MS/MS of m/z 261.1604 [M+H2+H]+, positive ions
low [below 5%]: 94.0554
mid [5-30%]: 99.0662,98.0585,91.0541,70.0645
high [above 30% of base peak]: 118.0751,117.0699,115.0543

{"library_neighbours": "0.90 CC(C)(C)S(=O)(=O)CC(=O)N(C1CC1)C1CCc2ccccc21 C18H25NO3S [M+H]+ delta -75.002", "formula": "C15H18N2O2", "precursor_ion": "C15H21N2O2+", "diagnostic_ions": "91.0541 = benzyl/tropylium, 70.0645 = pyrrolinium (proline/pyrrolidine immonium)", "smiles": "CN1CC(C(=O)NCC=Cc2ccccc2)CC1=O", "name": "1-methyl-5-oxo-N-(3-phenylprop-2-en-1-yl)pyrrolidine-3-carboxamide", "instrument": "Bruker timsTOF Pro 2", "collision_energy": "40 eV", "ccs": "157.1"}
